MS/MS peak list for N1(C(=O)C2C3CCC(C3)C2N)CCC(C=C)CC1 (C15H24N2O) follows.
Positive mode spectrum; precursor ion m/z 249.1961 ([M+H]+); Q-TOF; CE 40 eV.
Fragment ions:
strong (>30%): 72.045 [C3H6NO+] 112.113 [C7H14N+]
medium (5-30%): 67.055 [C5H7+] 93.070 [C7H9+] 94.066 [C6H8N+] 95.086 [C7H11+] 110.097 [C7H12N+] 138.092 [C8H12NO+]
CCS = 160.6
